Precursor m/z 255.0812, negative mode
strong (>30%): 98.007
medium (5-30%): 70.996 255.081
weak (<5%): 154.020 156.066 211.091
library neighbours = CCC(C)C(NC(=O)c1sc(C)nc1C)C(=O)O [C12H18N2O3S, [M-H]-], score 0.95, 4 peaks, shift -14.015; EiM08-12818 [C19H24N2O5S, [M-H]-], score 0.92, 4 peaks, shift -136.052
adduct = [M-H]-
formula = C11H16N2O3S
precursor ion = C11H15N2O3S-
groups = carboxylic acid; amide; thiazole
smiles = Cc1ncsc1C(=O)NC(C(=O)O)C(C)(C)C
instrument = Orbitrap ID-X
collision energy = NCE 30%
